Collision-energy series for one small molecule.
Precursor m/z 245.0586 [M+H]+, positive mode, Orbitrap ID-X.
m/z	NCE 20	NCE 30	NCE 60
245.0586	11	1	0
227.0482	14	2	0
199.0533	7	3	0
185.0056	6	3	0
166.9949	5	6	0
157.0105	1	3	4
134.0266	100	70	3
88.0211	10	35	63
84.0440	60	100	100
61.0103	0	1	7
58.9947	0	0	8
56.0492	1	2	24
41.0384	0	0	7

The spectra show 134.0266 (C4H8NO2S+) as the strongest signal at low energy, with 84.0440 (C4H6NO+) taking its place at high energy.
FRAGMENTS	227.0482 C9H11N2O3S+; 134.0266 C4H8NO2S+; 88.0211 C3H6NS+; 84.0440 C4H6NO+; 56.0492 C3H6N+
FORMULA	C9H12N2O4S
CLASS	Amino acids, peptides, and analogues
SMILES	O=C1CCC(C(=O)N2CSCC2C(=O)O)N1
NAME	Pidotimod
